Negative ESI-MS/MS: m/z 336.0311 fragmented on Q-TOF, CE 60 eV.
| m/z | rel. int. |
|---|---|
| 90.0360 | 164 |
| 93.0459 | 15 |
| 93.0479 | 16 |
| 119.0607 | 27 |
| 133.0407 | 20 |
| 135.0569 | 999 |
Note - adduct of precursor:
[M-H]-
Exact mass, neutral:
337.0385
What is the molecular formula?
C15H13Cl2N3O2
Structure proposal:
O=C(Cn1cnc2c(c1=O)CCC2)Nc1ccc(Cl)c(Cl)c1
